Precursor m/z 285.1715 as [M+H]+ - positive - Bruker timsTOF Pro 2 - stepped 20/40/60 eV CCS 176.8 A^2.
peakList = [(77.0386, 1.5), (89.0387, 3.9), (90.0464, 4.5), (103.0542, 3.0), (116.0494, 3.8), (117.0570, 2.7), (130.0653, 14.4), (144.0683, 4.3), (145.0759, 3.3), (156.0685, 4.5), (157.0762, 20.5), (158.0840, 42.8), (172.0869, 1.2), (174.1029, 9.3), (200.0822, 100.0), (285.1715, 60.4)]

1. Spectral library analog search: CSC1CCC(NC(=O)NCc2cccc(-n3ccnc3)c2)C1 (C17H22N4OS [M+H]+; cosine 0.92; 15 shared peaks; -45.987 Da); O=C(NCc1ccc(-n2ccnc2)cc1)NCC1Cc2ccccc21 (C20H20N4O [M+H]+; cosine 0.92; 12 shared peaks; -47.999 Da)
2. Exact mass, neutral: 284.1637
3. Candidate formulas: C16H20N4O (+1.8 ppm), C14H25N2O2P (-4.0 ppm), C8H24N6O3S (+4.1 ppm), C12H26ClFN2O2 (-8.7 ppm); 16 CHNOPSFCl formulas within 10 ppm
4. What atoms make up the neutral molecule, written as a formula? C16H20N4O
5. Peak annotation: 200.0822 C11H10N3O+, 174.1029 C10H12N3+, 158.0840 C10H10N2+, 157.0762 C10H9N2+, 156.0685 C10H8N2+, 144.0683 C9H8N2+, 90.0464 C7H6+, 89.0387 C7H5+
6. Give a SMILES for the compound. c1nccn1-c1cccc(CNC(=O)NCCC2CC2)c1
7. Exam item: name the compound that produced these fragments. 3-(2-cyclopropylethyl)-1-{[3-(1H-imidazol-1-yl)phenyl]methyl}urea
